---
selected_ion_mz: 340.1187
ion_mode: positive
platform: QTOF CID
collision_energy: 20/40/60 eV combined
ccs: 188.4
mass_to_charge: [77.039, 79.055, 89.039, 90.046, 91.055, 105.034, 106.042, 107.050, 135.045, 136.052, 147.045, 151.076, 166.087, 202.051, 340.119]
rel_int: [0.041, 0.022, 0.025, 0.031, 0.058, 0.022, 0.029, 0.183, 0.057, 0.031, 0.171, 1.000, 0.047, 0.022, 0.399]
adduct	[M+H]+
neutral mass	339.1107
precursor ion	C19H18NO5+
fragments	151.076 C9H11O2+; 147.045 C9H7O2+; 135.045 C8H7O2+; 107.050 C7H7O+; 91.055 C7H7+
diagnostic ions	107.050 = hydroxybenzyl, 91.055 = benzyl/tropylium, 77.039 = phenyl
formula	C19H17NO5
rdbe	12
groups	amide; methoxy; benzene ring
name	N-[(3,4-dimethoxyphenyl)methyl]-4-oxo-4H-chromene-2-carboxamide
smiles	COc1ccc(CNC(=O)c2cc(=O)c3ccccc3o2)cc1OC
